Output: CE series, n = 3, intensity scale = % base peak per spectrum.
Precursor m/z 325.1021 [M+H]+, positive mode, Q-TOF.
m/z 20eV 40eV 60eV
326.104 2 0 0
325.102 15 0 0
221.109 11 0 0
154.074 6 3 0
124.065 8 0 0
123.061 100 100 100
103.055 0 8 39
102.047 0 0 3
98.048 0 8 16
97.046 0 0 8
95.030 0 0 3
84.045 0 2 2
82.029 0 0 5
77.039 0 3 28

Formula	C15H17FN2O3S
Smiles	Fc1cc(CS(=O)C(C)C(=O)Nc2cc(C)no2)ccc1C
Name	2-[(3-fluoro-4-methylphenyl)methanesulfinyl]-N-(3-methyl-1,2-oxazol-5-yl)propanamide
